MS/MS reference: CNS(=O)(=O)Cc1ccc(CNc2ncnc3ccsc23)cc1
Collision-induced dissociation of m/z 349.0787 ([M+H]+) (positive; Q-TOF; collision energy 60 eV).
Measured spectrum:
<peaks>
77.039 <8>;
78.047 <20>;
91.055 <11>;
103.055 <28>;
104.062 <100>;
119.050 <2>;
119.073 <2>;
124.009 <9>;
135.002 <3>;
151.020 <5>;
152.028 <3>
</peaks>
